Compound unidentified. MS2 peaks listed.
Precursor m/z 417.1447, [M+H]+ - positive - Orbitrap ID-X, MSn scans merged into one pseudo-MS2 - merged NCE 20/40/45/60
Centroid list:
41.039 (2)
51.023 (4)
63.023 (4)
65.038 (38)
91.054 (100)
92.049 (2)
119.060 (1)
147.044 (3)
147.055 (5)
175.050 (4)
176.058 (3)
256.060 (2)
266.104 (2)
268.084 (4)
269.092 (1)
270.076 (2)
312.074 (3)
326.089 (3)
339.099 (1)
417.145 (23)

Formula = C24H20N2O5
Smiles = COC(=O)c1ccc(Oc2cn[nH]c2-c2ccc(OCc3ccccc3)cc2O)cc1
Name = methyl 4-({3-[4-(benzyloxy)-2-hydroxyphenyl]-1H-pyrazol-4-yl}oxy)benzoate
